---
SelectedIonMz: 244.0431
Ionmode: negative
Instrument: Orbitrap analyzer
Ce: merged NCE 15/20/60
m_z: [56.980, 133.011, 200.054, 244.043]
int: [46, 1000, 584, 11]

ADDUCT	[M-H]-
FORMULA	C13H11NO2S
NEUTRAL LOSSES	CO2 (carbon dioxide) to 200.054
GROUPS	carboxylic acid, benzene ring, thiazole
SMILES	O=C(O)c1sc(C2CC2)nc1-c1ccccc1
